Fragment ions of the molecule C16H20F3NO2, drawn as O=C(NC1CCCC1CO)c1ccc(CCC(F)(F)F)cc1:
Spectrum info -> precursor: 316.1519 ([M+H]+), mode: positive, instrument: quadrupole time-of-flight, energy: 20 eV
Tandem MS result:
"m/z","int","Ion"
"81.070","22","C6H9+"
"98.097","36","C6H12N+"
"201.053","97","C10H8F3O+"
"218.079","22","C10H11F3NO+"
"219.073","6",""
"298.142","30","C16H19F3NO+"
"316.152","100","C16H21F3NO2+"
